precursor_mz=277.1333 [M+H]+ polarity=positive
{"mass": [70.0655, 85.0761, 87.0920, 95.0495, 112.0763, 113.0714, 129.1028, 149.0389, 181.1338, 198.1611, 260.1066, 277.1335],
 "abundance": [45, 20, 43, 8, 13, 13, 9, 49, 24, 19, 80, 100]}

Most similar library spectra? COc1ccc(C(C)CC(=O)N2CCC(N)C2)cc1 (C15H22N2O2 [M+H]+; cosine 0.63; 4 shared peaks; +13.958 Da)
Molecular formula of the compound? C10H20N4O3S
Neutral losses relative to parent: H3N (ammonia) to 260.1066
In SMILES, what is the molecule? NC1(CC(=O)N2CCN(S(N)(=O)=O)CC2)CCC1
MS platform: Bruker timsTOF Pro 2
CE: stepped 20/40/60 eV
CCS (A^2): 156.6
